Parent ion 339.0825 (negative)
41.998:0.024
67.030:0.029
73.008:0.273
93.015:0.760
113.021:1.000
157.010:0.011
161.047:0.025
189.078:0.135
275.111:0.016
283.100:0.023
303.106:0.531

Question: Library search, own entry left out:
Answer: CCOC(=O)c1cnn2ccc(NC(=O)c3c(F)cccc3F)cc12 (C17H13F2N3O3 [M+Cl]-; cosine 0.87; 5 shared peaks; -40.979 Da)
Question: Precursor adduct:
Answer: [M+Cl]-
Question: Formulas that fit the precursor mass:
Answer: C9H16N6O6 (-0.1 ppm), C7H18F2N6O3S (+0.6 ppm), C15H14F2N4O (-1.5 ppm); 24 CHNOPSFCl formulas within 5 ppm
Question: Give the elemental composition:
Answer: C15H14F2N4O
Question: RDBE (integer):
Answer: 10
Question: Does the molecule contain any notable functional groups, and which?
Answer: amide, benzene ring, pyrrolidine, pyrimidine, aryl fluoride
Question: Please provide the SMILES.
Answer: c1nc(N2CCCC2)ncc1NC(=O)c1cc(F)cc(F)c1
Question: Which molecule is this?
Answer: 3,5-DIFLUORO-N-[2-(PYRROLIDIN-1-YL)PYRIMIDIN-5-YL]BENZAMIDE
Question: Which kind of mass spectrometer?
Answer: Orbitrap ID-X, MSn scans merged into one pseudo-MS2
Question: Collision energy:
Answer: merged NCE 15/20/40/60
